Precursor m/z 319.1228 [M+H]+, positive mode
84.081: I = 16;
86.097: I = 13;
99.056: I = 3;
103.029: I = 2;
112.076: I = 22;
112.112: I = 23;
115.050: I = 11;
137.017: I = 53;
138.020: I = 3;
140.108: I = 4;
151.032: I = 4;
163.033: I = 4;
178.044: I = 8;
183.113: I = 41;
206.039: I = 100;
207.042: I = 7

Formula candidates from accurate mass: C15H18N4O2S (+1.5 ppm), C13H25Cl2FO3 (-3.0 ppm), C12H22ClF3N2S (+3.4 ppm); 60 CHNOPSFCl formulas within 10 ppm. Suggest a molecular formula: C15H18N4O2S. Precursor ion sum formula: C15H19N4O2S+. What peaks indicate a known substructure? 84.081 = tetrahydropyridinium (piperidine type). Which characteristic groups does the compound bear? amide, pyridine, piperidine, thiazole. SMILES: C1CCCN(C(=O)C(C)NC(=O)c2nc3cccnc3s2)C1. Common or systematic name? N-[1-oxo-1-(piperidin-1-yl)propan-2-yl]-[1,3]thiazolo[5,4-b]pyridine-2-carboxamide. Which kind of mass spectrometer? Bruker timsTOF Pro 2. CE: 40 eV. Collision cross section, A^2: 185.5.
